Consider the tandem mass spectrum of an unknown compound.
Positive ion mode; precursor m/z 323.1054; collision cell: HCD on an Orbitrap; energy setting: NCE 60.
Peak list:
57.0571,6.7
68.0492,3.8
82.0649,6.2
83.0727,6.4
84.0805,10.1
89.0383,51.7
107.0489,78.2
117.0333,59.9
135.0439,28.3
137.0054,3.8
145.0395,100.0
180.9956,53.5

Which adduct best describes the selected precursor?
[M+H]+
Chemical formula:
C15H18N2O4S
Give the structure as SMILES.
CNC(=O)C1CCCN(S(=O)(=O)c2cccc3ccoc23)C1
